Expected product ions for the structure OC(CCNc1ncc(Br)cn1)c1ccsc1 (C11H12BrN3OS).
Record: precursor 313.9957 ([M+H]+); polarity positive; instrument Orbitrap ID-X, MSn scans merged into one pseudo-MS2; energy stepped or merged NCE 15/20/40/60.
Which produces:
strong (>30%): 185.9661 [C5H5BrN3+]
medium (5-30%): 80.0368 [C4H4N2+] 104.9333 107.0477 [C5H5N3+] 158.9551 [C4H4BrN2+] 174.9501 295.9855 [C11H11BrN3S+]
weak (<5%): 52.0181 [C3H2N+] 53.0134 53.0259 [C3H3N+] 105.9286 123.0261 [C7H7S+] 129.9286 156.9394 [C4H2BrN2+]
